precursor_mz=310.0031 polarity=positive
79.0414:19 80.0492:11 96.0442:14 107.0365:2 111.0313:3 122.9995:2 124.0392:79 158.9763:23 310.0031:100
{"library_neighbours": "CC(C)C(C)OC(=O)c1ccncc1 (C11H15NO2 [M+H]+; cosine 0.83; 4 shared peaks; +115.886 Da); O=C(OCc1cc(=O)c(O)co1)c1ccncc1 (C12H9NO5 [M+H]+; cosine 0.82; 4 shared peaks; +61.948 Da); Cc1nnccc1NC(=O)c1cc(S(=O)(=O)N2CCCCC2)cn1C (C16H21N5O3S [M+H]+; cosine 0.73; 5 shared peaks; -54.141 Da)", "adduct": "[M+H]+", "neutral_mass": "308.9959", "formula": "C14H9Cl2NO3", "precursor_ion": "C14H10Cl2NO3+", "fragments": "158.9763 C7H5Cl2+, 124.0392 C6H6NO2+, 96.0442 C5H6NO+, 80.0492 C5H6N+, 79.0414 C5H5N+", "groups": "ester, ketone, benzene ring, pyridine, aryl chloride", "smiles": "O=C(COC(=O)c1ccncc1)c1ccc(Cl)c(Cl)c1", "instrument": "Orbitrap ID-X", "collision_energy": "merged NCE 20/45/60"}
